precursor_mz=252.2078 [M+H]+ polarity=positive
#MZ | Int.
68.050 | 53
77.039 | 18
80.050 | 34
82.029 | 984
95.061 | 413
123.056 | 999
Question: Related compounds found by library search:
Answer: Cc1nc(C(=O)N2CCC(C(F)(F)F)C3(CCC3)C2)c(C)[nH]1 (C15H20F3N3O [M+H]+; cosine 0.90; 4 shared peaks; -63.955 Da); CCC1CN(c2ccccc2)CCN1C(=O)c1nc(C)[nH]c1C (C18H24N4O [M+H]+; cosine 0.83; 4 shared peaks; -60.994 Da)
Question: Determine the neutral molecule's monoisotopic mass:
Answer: 251.1998
Question: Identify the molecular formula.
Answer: C14H25N3O
Question: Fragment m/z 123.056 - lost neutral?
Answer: C8H19N
Question: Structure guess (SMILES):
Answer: CCC(CC)CN(CC)C(=O)c1nc(C)[nH]c1C
Question: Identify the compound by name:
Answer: N-ethyl-N-(2-ethylbutyl)-2,5-dimethyl-1H-imidazole-4-carboxamide
Question: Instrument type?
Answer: Bruker timsTOF Pro 2
Question: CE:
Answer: 60 eV
Question: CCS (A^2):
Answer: 164.2
